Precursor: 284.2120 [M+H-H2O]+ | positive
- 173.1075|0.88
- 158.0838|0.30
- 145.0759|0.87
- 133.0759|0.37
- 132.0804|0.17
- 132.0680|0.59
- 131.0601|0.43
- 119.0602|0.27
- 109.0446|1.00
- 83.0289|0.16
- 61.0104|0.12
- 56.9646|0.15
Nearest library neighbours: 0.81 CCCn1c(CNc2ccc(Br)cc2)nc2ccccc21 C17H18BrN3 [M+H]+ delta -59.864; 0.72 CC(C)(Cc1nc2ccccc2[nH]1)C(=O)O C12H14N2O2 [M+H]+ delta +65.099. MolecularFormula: C18H27N3O. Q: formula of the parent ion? C18H26N3+. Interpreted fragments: 173.1075 C11H13N2+, 145.0759 C9H9N2+, 132.0680 C8H8N2+. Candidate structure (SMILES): CCCn1c(CNCC2(O)CCCCC2)nc2ccccc21. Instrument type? Orbitrap ID-X. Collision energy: 60% (normalized).
